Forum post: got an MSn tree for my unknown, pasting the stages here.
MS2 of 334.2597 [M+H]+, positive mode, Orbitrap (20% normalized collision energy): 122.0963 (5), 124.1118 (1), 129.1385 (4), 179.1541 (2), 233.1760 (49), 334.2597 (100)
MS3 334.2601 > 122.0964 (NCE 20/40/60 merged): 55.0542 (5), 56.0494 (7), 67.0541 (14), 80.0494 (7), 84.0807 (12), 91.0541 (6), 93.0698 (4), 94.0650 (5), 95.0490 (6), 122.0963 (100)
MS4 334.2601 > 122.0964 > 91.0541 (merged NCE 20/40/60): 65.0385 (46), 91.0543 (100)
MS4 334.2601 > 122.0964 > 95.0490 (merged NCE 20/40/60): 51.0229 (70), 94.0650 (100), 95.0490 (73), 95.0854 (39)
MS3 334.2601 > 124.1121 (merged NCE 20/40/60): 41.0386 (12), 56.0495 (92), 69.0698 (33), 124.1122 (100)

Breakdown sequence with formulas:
C18H32N5O+ -(C10H20N4O)-> C8H12N+ -(CH5N)-> C7H7+
C18H32N5O+ -(C10H18N4O)-> C8H14N+
Predicted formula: C18H31N5O
SMILES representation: c1c(CN2CCC(NC3CCOCC3)CC2)nnn1C1CCCC1
Common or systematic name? 1-[(1-cyclopentyl-1H-1,2,3-triazol-4-yl)methyl]-N-(oxan-4-yl)piperidin-4-amine
